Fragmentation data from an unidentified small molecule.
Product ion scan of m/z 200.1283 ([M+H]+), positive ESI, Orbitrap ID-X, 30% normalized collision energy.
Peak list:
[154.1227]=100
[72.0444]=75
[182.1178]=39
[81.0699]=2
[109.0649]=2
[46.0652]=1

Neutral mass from [M+H]+: 200.1283 - 1.0073 = 199.1210 Da.
A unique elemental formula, C10H17NO3, is obtained at 5 ppm (+0.9 ppm; RDBE 3).
Sub-formulas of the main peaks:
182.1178 C10H16NO2+, loss of water (H2O)
154.1227 C9H16NO+, loss of formic acid (or H2O + CO) (CH2O2)
72.0444 C3H6NO+, loss of C7H12O2
Fragment-to-structure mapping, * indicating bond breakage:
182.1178 *C(=O)C1CCC(C(=O)N(C)C)CC1
154.1227 *C1CCC(C(=O)N(C)C)CC1
72.0444 *C(=O)N(C)C
The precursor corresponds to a C10H17NO3 species with structure CN(C)C(=O)C1CCC(C(=O)O)CC1.
